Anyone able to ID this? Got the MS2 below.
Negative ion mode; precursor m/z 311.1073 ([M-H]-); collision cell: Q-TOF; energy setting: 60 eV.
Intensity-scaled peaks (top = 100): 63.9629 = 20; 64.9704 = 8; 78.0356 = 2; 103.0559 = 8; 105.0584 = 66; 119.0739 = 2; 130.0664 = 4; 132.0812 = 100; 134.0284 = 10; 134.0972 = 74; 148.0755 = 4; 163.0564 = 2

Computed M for [M-H]-: 311.1073 + 1.0073 = 312.1146
Got 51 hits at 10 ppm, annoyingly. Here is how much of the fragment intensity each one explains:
C12H14F2N6O2 -0.2 ppm, 91%
C14H20N2O4S +0.6 ppm, 99%
C8H21N6O3PS +3.9 ppm, 100%
C10H13F5N6 +7.7 ppm, 91%
Parsimony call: C14H20N2O4S (+0.6 ppm, RDBE 6) beats C8H21N6O3PS, which covers the fragments equally but needs more heteroatom kinds.
How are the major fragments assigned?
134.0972 C9H12N-, loss of C5H7NO4S
134.0284 C4H8NO2S-, loss of C10H11NO2
132.0812 C9H10N-, loss of C5H9NO4S
105.0584 C7H7N-, loss of C7H12NO4S
63.9629 O2S-, loss of C14H19N2O2
Product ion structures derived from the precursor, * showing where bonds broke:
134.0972 *CCc1cccc(N(*)C)c1
134.0284 *S(=O)(=O)N1CCCC1
132.0812 *CCc1cccc(N(*)C)c1
105.0584 *c1cccc(N(*)C)c1
Annotation: CN(c1cccc(CCC(=O)O)c1)S(=O)(=O)N1CCCC1, C14H20N2O4S
